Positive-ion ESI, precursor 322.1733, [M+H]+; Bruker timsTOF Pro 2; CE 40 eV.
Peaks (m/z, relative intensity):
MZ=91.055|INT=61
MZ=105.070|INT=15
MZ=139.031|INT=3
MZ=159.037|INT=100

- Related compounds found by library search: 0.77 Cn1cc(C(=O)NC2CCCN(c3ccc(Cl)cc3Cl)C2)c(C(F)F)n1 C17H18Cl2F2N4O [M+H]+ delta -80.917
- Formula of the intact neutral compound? C17H21F2N3O
- Fragment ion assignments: 159.037 C6H5F2N2O+; 91.055 C7H7+
- Inferred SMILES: CC(C)C(CNC(=O)c1ccn(CC(F)F)n1)c1ccccc1
- Proper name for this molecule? 1-(2,2-difluoroethyl)-N-(3-methyl-2-phenylbutyl)-1H-pyrazole-3-carboxamide
